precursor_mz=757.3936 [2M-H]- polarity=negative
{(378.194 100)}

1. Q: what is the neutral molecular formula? C21H25N5O2
2. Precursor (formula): C42H49N10O4-
3. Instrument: Bruker timsTOF Pro 2
4. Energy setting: 20 eV
5. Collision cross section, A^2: 292.2
